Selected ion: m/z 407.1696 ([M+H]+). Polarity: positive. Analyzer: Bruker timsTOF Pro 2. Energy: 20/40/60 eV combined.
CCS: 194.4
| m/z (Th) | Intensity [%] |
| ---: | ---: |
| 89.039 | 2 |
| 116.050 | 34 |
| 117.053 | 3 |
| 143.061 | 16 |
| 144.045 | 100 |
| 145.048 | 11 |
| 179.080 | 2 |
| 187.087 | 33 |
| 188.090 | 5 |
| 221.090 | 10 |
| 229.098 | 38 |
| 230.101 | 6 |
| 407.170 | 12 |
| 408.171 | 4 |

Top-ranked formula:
C20H21F3N4O2
Which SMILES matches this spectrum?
Cc1nn(CC(F)(F)F)c(C)c1C1COCCN1C(=O)c1cccc2cc[nH]c12
Which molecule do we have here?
7-{3-[3,5-dimethyl-1-(2,2,2-trifluoroethyl)-1H-pyrazol-4-yl]morpholine-4-carbonyl}-1H-indole
